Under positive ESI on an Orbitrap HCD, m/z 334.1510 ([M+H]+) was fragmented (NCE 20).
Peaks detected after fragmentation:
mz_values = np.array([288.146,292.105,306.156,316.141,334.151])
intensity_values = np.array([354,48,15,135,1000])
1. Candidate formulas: C15H19N5O4 (+0.1 ppm), C12H20FN5O5 (-3.4 ppm), C16H20FN5S (+4.1 ppm); 25 CHNOPSFCl formulas within 5 ppm
2. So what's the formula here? C15H19N5O4
3. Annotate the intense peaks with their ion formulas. 316.141 C15H18N5O3+; 292.105 C12H14N5O4+; 288.146 C14H18N5O2+
4. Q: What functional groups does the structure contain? carboxylic acid; imidazole; pyrimidine
5. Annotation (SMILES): Cc1c(C)n2c3c(=O)n(CC(=O)O)c(=O)n(C)c3nc2n1C(C)C
